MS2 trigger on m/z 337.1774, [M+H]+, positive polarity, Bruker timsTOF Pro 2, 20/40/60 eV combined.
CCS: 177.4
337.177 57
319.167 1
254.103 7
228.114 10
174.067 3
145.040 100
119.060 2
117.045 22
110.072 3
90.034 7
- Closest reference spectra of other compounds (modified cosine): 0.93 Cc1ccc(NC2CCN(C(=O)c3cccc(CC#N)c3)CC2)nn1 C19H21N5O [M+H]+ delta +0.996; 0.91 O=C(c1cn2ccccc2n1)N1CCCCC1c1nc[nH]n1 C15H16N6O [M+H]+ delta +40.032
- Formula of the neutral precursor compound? C18H20N6O
- Main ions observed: 228.114 C13H14N3O+, 174.067 C9H8N3O+, 145.040 C8H5N2O+, 117.045 C7H5N2+, 110.072 C5H8N3+, 90.034 C6H4N+
- Calc. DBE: 12
- Name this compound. N-(1-{imidazo[1,2-a]pyridine-2-carbonyl}piperidin-4-yl)-6-methylpyridazin-3-amine
- Deduced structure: Cc1ccc(NC2CCN(C(=O)c3cn4ccccc4n3)CC2)nn1
